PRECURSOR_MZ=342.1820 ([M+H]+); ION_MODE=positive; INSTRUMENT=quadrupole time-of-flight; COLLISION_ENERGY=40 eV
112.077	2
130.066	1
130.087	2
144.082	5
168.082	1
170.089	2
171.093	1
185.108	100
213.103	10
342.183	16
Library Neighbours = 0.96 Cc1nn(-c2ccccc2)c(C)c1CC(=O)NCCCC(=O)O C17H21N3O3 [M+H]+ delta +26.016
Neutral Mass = 341.1739
Formula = C19H23N3O3
Fragments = 213.103 C13H13N2O+, 185.108 C12H13N2+
Rdbe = 10
Smiles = Cc1nn(-c2ccccc2)c(C)c1CC(=O)N1CCC(C(=O)O)CC1
